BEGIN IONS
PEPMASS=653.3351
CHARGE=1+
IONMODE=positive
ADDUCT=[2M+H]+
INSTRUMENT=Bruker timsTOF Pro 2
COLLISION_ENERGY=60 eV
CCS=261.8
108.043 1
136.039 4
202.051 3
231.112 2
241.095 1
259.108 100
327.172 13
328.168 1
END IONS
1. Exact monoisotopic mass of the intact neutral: 326.1630
2. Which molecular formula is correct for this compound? C19H22N2O3
3. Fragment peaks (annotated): 259.108 C14H15N2O3+; 136.039 C7H6NO2+
4. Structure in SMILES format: Cc1c(NC(=O)c2ccn(C)c(=O)c2)cccc1OC1CCCC1
